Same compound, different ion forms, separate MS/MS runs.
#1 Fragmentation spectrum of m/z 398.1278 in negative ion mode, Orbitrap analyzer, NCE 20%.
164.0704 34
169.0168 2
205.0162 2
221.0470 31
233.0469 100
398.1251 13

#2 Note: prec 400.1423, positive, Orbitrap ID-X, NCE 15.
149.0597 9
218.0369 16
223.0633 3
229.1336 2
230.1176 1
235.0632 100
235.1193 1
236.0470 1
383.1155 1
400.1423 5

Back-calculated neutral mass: 399.1351 from 398.1278 as [M-H]-, 399.1350 from 400.1423 as [M+H]+.
1. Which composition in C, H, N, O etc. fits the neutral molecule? C21H22ClN3O3
2. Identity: 8'-CHLORO-1-(4-ETHOXYBENZOYL)-3',4'-DIHYDRO-1'H-SPIRO[PIPERIDINE-4,2'-QUINAZOLIN]-4'-ONE
3. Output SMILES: CCOc1ccc(C(=O)N2CCC3(CC2)NC(=O)c2cccc(Cl)c2N3)cc1
